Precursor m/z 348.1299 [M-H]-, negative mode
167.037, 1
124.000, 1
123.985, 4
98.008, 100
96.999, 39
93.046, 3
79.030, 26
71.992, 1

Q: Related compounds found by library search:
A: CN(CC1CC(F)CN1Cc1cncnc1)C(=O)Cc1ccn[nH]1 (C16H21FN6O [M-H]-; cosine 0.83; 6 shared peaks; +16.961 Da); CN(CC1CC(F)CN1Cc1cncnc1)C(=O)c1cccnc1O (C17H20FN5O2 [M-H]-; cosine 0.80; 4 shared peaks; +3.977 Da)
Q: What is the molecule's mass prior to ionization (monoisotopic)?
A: 349.1373
Q: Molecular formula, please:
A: C16H20FN5OS
Q: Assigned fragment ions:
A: 123.985 C5H2NOS-, 96.999 C4H3NS-, 79.030 C4H3N2-
Q: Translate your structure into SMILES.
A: CN(CC1CC(F)CN1Cc1cncnc1)C(=O)Nc1ccsc1
Q: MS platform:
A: Bruker timsTOF Pro 2
Q: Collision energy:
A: 60 eV
Q: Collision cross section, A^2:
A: 192.9
